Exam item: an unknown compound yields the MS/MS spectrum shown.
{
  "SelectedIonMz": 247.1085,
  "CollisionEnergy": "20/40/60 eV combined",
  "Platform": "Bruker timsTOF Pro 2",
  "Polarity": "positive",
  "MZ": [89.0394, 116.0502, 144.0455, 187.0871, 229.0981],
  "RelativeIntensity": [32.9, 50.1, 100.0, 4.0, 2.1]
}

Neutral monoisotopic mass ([M+H]+): 247.1085 - 1.0073 = 246.1012 Da
10 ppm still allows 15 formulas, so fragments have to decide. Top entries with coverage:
C5H16ClFN6O2 +2.0 ppm, 56%
C13H14N2O3 +3.2 ppm, 100%
C8H15ClN6O +6.7 ppm, 56%
C11H11FN6 -6.9 ppm, 46%
C7H15N6O2P +7.4 ppm, 100%
Parsimony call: C13H14N2O3 (+3.2 ppm, RDBE 8) beats C7H15N6O2P, which covers the fragments equally but needs more heteroatom kinds.
Product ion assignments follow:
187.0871 C11H11N2O+, loss of acetic acid (C2H4O2)
144.0455 C9H6NO+, loss of C4H9NO2
116.0502 C8H6N+, loss of C5H9NO3
89.0394 C7H5+, loss of C6H10N2O3
Substructure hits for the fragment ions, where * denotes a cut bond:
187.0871 *CN(C)C(=O)c1ccc(CC#N)cc1
144.0455 *C(=O)c1ccc(CC#N)cc1
116.0502 *c1ccc(CC#N)cc1
89.0394 *Cc1ccc(*)cc1
Identified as N#CCc1ccc(C(=O)N(C)CCC(=O)O)cc1 (molecular formula C13H14N2O3).
